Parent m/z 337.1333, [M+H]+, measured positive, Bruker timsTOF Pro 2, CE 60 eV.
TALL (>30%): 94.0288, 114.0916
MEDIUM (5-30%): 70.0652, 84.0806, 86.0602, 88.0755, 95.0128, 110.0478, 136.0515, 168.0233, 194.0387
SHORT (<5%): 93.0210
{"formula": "C15H20N4O3S", "smiles": "CCn1c(SC(C)C(=O)N2CCOCC2)nnc1-c1ccco1"}
